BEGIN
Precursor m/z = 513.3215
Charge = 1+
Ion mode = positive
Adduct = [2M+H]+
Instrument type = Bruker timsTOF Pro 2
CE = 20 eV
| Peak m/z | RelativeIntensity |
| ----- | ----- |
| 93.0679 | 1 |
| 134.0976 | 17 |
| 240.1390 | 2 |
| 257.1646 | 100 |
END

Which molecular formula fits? C16H20N2O
Which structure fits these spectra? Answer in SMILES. CN(C)c1cccc(CNCc2cccc(O)c2)c1
What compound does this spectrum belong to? 3-[({[3-(dimethylamino)phenyl]methyl}amino)methyl]phenol
